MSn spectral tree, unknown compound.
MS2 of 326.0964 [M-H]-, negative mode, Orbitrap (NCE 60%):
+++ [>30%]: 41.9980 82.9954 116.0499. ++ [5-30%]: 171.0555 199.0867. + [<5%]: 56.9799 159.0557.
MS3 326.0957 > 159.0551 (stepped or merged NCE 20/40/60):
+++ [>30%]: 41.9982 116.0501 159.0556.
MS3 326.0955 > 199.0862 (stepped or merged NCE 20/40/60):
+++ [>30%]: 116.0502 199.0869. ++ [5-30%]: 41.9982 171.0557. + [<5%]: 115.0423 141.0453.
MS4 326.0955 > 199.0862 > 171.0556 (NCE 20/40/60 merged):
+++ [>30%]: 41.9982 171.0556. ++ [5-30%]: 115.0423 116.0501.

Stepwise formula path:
C17H16N3O2S- -(C5H5NOS)-> C12H11N2O- -(C2H4)-> C10H7N2O-
Top-ranked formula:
C17H17N3O2S
Putative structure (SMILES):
O=C(NCCCNC(=O)c1cccs1)c1cc2ccccc2[nH]1
